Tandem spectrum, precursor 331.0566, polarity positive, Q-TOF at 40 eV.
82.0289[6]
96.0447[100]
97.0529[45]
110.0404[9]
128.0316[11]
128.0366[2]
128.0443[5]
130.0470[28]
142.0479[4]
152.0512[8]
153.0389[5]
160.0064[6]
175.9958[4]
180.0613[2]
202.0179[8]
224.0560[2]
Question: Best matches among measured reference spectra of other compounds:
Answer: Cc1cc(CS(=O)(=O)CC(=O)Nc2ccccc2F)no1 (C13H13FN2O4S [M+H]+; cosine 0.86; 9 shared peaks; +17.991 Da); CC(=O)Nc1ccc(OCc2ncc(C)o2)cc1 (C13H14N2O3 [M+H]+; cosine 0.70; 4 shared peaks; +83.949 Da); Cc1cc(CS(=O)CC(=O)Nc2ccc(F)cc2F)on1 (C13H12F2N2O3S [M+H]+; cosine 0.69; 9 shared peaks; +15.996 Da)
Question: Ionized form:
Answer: [M+H]+
Question: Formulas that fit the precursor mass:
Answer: C13H12F2N2O4S (+2.2 ppm), C24H7FO (+3.7 ppm), C17H4F2N6 (+8.4 ppm), C10H12FN6O2PS (+8.8 ppm); 105 CHNOPSFCl formulas within 10 ppm
Question: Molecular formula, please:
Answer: C13H12F2N2O4S
Question: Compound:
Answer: N-(2,4-difluorophenyl)-2-[(3-methyl-1,2-oxazol-5-yl)methanesulfonyl]acetamide
Question: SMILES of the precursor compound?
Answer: Cc1cc(CS(=O)(=O)CC(=O)Nc2ccc(F)cc2F)on1
